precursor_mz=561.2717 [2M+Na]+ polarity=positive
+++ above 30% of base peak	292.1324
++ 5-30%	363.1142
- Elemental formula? C17H19NO2
- Which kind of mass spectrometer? Bruker timsTOF Pro 2
- Collision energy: 40 eV
- CCS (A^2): 228.7
